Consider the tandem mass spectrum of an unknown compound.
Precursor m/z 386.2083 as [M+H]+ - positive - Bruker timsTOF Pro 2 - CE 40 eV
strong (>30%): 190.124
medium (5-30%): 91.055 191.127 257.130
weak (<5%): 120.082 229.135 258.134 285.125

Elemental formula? C21H27N3O4. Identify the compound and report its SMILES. O=C(C(c1ccccc1)N1CCC(O)CC1)N1CCC(c2cc(O)no2)CC1.
